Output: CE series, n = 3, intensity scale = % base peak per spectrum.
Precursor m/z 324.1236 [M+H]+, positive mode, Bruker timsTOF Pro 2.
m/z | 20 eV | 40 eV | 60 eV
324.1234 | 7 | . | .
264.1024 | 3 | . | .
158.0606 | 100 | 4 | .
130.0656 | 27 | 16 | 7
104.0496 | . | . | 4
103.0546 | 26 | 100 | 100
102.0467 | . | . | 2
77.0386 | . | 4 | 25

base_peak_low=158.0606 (C10H8NO+); base_peak_high=103.0546 (C8H7+)
1. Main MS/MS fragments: 158.0606 C10H8NO+; 130.0656 C9H8N+; 103.0546 C8H7+; 77.0386 C6H5+
2. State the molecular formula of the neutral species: C19H17NO4
3. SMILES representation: COC(=O)Cc1ccc(OCc2coc(-c3ccccc3)n2)cc1
4. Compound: methyl 2-{4-[(2-phenyl-1,3-oxazol-4-yl)methoxy]phenyl}acetate
